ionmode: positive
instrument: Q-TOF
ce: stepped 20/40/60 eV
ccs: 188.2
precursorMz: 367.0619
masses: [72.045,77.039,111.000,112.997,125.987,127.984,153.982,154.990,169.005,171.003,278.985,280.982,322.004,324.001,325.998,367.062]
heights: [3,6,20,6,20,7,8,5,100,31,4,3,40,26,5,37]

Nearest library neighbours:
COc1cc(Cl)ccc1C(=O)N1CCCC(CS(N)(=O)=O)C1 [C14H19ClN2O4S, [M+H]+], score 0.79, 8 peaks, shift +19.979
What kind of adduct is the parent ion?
[M+H]+
So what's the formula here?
C17H16Cl2N2O3
Which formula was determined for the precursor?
C17H17Cl2N2O3+
Which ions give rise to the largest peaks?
322.004 C15H10Cl2NO3+, 169.005 C8H6ClO2+, 111.000 C6H4Cl+
What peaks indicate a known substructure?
77.039 = phenyl
Structure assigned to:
5-chloro-N-[4-chloro-3-(dimethylcarbamoyl)phenyl]-2-methoxybenzamide
Structure, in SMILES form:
CN(C)C(=O)c1cc(NC(=O)c2cc(Cl)ccc2OC)ccc1Cl
